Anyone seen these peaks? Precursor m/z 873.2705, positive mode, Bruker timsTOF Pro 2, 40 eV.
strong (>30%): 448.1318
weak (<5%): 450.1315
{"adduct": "[2M+Na]+", "formula": "C22H23N3O4S"}
